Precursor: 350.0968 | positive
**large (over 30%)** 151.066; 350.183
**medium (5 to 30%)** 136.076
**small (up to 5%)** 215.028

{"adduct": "[M+H]+", "candidate_formulas": "C16H16FN3O3S (-0.3 ppm), C11H23Cl2FN3O2P (+1.8 ppm), C12H20F4NO2PS (+1.9 ppm), C18H17ClFNO3 (+4.1 ppm), C9H13F2N9O2S (+4.1 ppm); 50 CHNOPSFCl formulas within 5 ppm", "formula": "C16H16FN3O3S", "instrument": "Orbitrap ID-X", "collision_energy": "NCE 30"}
